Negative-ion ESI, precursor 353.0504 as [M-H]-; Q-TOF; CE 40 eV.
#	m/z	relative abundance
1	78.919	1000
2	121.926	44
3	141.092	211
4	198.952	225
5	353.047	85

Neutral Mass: 354.0579
Formula: C15H19BrN2O3
Fragments: 198.952 C6H4BrN2O-, 141.092 C8H13O2-, 78.919 Br-
Groups: carboxylic acid; amide; pyridine; aryl bromide
Smiles: c1(Br)cnccc1C(=O)NCC(C(=O)O)C1CCCCC1
